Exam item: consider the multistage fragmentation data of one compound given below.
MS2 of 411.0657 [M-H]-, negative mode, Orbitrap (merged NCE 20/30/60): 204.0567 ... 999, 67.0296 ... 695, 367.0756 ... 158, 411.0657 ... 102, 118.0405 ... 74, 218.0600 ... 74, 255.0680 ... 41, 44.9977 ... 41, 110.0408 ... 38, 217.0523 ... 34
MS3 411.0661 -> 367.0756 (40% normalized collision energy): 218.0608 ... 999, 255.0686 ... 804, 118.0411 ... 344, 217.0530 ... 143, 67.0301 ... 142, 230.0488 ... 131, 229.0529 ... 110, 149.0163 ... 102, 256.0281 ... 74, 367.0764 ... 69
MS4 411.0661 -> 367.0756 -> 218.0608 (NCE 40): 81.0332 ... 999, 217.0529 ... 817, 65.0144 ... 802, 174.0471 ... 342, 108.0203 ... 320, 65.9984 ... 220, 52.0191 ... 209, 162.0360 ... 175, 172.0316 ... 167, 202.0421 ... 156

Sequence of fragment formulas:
C20H13ClFN4O3- -(CO2)-> C19H13ClFN4O-
1. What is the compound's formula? C20H14ClFN4O3
2. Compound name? 7-(4-CHLOROPHENYL)-3-[(4-FLUOROPHENYL)CARBAMOYL]-4H,7H-PYRAZOLO[1,5-A]PYRIMIDINE-5-CARBOXYLIC ACID
3. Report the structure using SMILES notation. O=C(O)C1=CC(c2ccc(Cl)cc2)n2ncc(C(=O)Nc3ccc(F)cc3)c2N1
